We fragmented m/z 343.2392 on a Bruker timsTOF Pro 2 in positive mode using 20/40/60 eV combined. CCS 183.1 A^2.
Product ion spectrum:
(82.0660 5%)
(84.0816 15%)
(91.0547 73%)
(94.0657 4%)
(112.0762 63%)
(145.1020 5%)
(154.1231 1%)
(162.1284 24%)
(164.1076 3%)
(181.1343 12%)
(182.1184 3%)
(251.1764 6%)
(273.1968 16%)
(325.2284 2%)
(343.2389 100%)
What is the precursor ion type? [M+H]+. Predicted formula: C21H30N2O2. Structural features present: amide, benzene ring, piperidine. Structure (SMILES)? C=C(C)CN(Cc1ccccc1)C(=O)C1CCN(C(=O)C(C)C)CC1.
